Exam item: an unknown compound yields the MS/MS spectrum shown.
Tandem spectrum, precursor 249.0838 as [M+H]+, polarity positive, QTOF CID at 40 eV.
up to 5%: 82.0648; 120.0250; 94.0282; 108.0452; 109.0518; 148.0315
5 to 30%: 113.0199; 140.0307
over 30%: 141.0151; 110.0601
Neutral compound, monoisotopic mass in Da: 248.0761. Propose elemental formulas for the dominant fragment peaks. 141.0151 C7H3F2O+, 140.0307 C7H4F2N+, 113.0199 C6H3F2+. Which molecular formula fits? C13H10F2N2O. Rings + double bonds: 9. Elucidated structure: Cc1cnccc1NC(=O)c1c(F)cccc1F.
